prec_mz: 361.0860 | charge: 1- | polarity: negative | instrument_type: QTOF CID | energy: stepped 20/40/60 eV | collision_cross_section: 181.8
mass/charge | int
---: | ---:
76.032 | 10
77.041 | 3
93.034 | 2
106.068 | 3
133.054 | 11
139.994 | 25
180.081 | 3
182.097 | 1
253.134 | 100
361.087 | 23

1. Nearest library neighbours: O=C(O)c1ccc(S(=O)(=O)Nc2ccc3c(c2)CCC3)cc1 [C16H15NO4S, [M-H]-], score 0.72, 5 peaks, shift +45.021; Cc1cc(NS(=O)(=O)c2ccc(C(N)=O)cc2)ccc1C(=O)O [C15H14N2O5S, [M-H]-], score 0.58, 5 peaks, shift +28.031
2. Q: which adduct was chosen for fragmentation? [M-H]-
3. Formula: C17H18N2O5S
4. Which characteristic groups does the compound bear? ester; amide; methoxy; aniline nitrogen; sulfonamide; benzene ring
5. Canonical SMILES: CNC(=O)c1ccc(S(=O)(=O)N(C)c2ccccc2C(=O)OC)cc1
